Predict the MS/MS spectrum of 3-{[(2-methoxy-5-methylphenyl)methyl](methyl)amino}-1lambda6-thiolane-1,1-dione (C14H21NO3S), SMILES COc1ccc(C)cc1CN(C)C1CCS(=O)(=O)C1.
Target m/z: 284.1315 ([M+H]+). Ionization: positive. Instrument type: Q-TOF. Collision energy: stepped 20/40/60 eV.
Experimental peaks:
77.039 19
79.055 20
103.055 13
105.071 65
107.086 4
135.081 100
